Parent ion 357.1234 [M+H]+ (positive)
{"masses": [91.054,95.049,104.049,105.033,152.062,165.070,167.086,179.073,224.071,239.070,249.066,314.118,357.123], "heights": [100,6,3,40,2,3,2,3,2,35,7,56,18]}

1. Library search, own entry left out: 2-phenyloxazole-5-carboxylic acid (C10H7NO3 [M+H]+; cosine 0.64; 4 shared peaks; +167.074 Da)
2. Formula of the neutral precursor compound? C22H16N2O3
3. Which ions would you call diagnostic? 105.033 = benzoyl, 91.054 = benzyl/tropylium
4. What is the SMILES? O=C(OCc1ccccc1)c1cccc(-c2nnc(-c3ccccc3)o2)c1
5. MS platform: Orbitrap ID-X
6. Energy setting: 45% (normalized)
